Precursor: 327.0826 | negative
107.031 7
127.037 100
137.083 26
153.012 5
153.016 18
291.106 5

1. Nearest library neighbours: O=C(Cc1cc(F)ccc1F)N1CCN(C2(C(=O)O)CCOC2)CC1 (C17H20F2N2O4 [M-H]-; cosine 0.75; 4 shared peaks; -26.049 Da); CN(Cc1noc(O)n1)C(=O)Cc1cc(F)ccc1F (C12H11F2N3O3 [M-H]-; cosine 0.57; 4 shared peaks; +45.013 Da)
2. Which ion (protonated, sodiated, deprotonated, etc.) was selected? [M+Cl]-
3. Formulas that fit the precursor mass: C14H14F2N4O (-1.3 ppm), C11H20F4O2S (+4.1 ppm), C13H19ClF2N2O (-7.5 ppm), C13H22Cl2N2O (+7.8 ppm), C14H19F3OS (+8.0 ppm); 31 CHNOPSFCl formulas within 10 ppm
4. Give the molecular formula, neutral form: C14H14F2N4O
5. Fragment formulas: 291.106 C14H13F2N4O-, 153.016 C8H3F2O-, 137.083 C6H9N4-, 127.037 C7H5F2-
6. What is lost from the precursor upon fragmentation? ClH (hydrogen chloride) to 291.106
7. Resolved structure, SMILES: O=C(Cc1ccc(F)c(F)c1)Nc1nnc2n1CCCC2
8. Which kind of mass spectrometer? Bruker timsTOF Pro 2
9. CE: 40 eV
10. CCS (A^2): 239.1
